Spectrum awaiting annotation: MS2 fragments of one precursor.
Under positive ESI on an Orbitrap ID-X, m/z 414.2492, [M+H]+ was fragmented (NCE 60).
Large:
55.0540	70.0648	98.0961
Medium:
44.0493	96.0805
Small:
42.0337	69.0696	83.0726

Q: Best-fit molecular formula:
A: C22H31N5O3
Q: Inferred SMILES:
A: CCn1c(=O)[nH]c2cc(C(=O)N(C)C3CCN(C4CCN(C)CC4)C3)ccc2c1=O
